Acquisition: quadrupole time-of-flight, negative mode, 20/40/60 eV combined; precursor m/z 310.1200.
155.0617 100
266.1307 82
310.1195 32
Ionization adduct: [M-H]-. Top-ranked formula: C17H17N3O3. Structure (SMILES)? c1cccc(-c2ncc(C(=O)N3CCCC(C(=O)O)C3)cn2)c1. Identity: 1-(2-phenylpyrimidine-5-carbonyl)piperidine-3-carboxylic acid.
